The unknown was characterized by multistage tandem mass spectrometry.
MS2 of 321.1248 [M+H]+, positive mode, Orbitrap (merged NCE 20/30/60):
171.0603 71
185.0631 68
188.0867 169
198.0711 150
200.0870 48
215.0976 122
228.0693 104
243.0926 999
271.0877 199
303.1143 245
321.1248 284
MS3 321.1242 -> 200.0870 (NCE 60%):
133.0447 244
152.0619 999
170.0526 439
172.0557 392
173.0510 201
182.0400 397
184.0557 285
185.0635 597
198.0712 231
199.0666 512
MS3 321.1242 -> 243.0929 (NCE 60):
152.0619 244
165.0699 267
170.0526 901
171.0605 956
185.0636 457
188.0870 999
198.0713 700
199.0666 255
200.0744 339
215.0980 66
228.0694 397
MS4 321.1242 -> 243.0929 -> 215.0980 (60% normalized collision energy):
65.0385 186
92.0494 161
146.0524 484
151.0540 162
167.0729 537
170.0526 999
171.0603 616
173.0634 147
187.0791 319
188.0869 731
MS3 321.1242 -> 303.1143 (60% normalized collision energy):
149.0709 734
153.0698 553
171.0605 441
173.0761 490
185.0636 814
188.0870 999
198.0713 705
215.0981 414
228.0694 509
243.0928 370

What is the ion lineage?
C16H18FN2O4+ -(C2H6O3)-> C14H12FN2O+ -(CO)-> C13H12FN2+
C16H18FN2O4+ -(H2O)-> C16H16FN2O3+
Formula	C16H17FN2O4
Smiles	COC(=O)C1C(c2cccc(F)c2)c2c([nH][nH]c2=O)CC1(C)O
